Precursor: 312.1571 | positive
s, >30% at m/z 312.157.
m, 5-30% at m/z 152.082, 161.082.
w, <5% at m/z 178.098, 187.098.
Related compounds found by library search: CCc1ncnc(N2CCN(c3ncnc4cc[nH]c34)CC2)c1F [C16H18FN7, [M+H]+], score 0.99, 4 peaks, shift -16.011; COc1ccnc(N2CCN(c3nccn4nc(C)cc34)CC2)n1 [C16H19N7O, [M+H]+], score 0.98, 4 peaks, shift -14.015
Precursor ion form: [M+H]+
What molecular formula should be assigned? C15H17N7O
What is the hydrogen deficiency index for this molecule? 11
SMILES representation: COc1cc(N2CCN(c3ccn4nccc4n3)CC2)ncn1
Instrument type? Orbitrap ID-X
CE: 20% (normalized)
